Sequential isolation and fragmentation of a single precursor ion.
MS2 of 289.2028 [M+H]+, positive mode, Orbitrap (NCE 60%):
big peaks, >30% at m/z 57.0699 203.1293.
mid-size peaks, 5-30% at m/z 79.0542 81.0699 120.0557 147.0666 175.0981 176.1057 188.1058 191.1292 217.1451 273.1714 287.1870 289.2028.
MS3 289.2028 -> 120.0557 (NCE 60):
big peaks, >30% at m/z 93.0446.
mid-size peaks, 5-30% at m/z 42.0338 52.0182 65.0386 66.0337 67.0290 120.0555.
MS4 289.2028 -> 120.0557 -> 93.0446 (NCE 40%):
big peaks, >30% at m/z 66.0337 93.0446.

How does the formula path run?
C16H25N4O+ -(C10H19NO)-> C6H6N3+ -(CHN)-> C5H5N2+
Formula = C16H24N4O
Smiles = n12ccnc(N3CCC(CO)CC3)c1cc(C(C)(C)C)n2
Name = (1-{2-tert-butylpyrazolo[1,5-a]pyrazin-4-yl}piperidin-4-yl)methanol
